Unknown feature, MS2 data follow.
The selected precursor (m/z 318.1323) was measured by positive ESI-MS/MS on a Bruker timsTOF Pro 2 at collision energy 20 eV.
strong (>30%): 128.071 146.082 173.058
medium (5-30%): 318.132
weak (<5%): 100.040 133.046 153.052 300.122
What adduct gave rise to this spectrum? [M+H]+. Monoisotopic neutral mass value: 317.1239. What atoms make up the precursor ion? C15H19F3NO3+. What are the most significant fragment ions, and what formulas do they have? 173.058 C9H8F3+, 146.082 C6H12NO3+, 128.071 C6H10NO2+. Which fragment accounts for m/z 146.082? C6H12NO3+. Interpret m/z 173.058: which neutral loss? C6H11NO3. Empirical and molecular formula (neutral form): C15H18F3NO3. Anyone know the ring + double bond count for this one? 6. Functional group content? carboxylic acid, amide, benzene ring, trifluoromethyl. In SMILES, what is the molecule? CCN(C(=O)C(C)C(=O)O)C(C)c1cccc(C(F)(F)F)c1. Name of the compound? 2-[ethyl({1-[3-(trifluoromethyl)phenyl]ethyl})carbamoyl]-2-methylacetic acid.
